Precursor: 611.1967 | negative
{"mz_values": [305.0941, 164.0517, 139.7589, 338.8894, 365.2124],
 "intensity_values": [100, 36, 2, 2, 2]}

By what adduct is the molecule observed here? [2M-H]-
Elemental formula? C15H15FN2O4
Suggested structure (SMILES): Cc1nc(C)c(C(=O)N(CC(=O)O)Cc2ccc(F)cc2)o1
Instrument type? Bruker timsTOF Pro 2
Energy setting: 40 eV
CCS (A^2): 242.3
